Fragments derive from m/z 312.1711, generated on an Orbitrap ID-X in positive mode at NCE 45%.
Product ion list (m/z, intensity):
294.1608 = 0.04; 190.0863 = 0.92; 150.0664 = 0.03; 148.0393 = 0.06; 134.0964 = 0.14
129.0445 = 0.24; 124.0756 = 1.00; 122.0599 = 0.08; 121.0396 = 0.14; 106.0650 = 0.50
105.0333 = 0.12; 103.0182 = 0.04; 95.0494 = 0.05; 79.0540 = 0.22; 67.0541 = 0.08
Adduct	[M+H]+
Neutral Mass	311.1634
Precursor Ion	C18H22N3O2+
Diagnostic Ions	105.0333 = benzoyl
Formula	C18H21N3O2
Rdbe	10
Smiles	Cc1cc(C)nc(NC(=O)c2ccc(C(=O)NC(C)C)cc2)c1
